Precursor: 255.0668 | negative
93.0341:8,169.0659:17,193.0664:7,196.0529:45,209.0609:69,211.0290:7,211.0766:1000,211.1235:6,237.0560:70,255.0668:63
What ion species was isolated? [M-H]-. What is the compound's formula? C15H12O4. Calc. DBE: 10. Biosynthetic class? Shikimates and Phenylpropanoids; Coumarins. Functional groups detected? lactone; phenol; benzene ring. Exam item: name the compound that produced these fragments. Hydrangenol. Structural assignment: O=C1OC(c2ccc(O)cc2)Cc2cccc(O)c21. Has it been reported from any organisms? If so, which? Hydrangea macrophylla, Hydrangea serrata, Hydrangea febrifuga, Hydrangea chinensis. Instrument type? Orbitrap ID-X. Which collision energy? 30% (normalized).
